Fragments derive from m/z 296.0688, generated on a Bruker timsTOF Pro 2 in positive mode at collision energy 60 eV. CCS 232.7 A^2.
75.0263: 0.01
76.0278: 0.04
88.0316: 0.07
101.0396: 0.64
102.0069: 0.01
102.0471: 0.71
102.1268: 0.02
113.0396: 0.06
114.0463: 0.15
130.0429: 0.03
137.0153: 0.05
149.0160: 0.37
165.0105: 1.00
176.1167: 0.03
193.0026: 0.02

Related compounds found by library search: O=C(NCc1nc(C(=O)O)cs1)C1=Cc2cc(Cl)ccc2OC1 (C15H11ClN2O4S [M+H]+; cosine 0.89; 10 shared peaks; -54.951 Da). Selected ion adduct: [M+H]+. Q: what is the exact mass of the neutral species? 295.0611. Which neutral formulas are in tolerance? C6H16Cl2FN5O3 (+0.3 ppm), C14H14ClNO4 (+1.3 ppm), C10H12F3N3O2S (+4.4 ppm), C13H9N7S (-8.4 ppm); 51 CHNOPSFCl formulas within 10 ppm. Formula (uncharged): C14H14ClNO4. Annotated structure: CC(C(=O)O)N(C)C(=O)C1=Cc2cc(Cl)ccc2OC1.
